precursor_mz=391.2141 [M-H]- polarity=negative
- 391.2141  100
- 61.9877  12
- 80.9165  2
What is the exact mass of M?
392.2212
Candidate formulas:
C15H30ClFN8O (-0.3 ppm), C23H28N4O2 (+0.4 ppm), C19H33FO7 (+0.9 ppm), C17H33ClF4N2O (-1.0 ppm), C13H29FN10OS (-4.3 ppm); 30 CHNOPSFCl formulas within 5 ppm
Composition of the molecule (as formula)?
C23H28N4O2
Instrument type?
Orbitrap ID-X
Energy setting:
20% (normalized)
